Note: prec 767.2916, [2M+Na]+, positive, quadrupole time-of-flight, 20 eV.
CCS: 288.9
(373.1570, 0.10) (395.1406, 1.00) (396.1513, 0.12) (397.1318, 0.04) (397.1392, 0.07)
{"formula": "C20H24N2O3S"}
